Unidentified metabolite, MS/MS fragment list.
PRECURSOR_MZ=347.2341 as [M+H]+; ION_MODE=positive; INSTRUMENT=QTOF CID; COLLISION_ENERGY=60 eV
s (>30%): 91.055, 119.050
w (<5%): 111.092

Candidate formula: C20H30N2O3. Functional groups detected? amide, alcohol, benzene ring, piperidine. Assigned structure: CCC(C)(CCO)NC(=O)C1CCCN(C(=O)c2ccc(C)cc2)C1.
